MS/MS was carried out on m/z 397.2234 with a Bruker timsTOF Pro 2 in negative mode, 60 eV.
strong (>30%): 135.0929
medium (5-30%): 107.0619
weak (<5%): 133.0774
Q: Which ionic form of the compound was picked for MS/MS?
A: [M+HCOO]-
Q: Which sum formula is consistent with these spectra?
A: C21H28N4O
Q: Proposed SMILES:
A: O=C(Cc1n[nH]c2c1CCCC2)NC1CCCN(Cc2ccccc2)C1
